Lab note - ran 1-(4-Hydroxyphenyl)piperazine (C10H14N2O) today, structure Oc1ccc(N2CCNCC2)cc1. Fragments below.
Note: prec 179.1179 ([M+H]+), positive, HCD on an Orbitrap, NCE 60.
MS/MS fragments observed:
mass | 91.0539 | 134.0598 | 94.0410 | 108.0441 | 136.0755 | 44.0493 | 107.0488 | 122.0598 | 106.0648 | 95.0489 | 65.0383 | 81.0332 | 79.0539 | 118.0648 | 109.0519 | 119.0727 | 135.0676 | 117.0571 | 93.0570 | 56.0493
Height | 1000 | 815 | 803 | 799 | 792 | 416 | 394 | 351 | 278 | 266 | 264 | 262 | 224 | 194 | 176 | 159 | 152 | 140 | 128 | 99
assignment | - | C8H8NO+ | C6H6O+ | C6H6NO+ | C8H10NO+ | C2H6N+ | C7H7O+ | C7H8NO+ | C7H8N+ | C6H7O+ | C5H5+ | - | C6H7+ | C8H8N+ | C6H7NO+ | C8H9N+ | C8H9NO+ | C8H7N+ | C6H7N+ | C3H6N+
